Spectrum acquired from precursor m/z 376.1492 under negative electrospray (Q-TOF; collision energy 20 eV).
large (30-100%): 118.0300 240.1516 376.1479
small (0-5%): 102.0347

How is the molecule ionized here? [M-H]-. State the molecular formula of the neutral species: C22H23N3OS. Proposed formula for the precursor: C22H22N3OS-. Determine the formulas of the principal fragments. 118.0300 C7H4NO-. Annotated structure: N#Cc1ccccc1Sc1ccccc1C(=O)NC1CCN2CCCCC12.
